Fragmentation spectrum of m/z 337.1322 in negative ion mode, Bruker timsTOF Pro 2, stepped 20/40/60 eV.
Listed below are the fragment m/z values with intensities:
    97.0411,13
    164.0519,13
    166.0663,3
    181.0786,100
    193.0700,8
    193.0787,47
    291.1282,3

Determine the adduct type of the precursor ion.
[M+HCOO]-
neutral_monoisotopic_mass:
292.1336
Which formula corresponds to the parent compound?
C14H17FN4O2
What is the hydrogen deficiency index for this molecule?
8
Functional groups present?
urea; benzene ring; aryl fluoride
Structure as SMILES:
Cc1noc(CCNC(=O)NC(C)c2ccc(F)cc2)n1
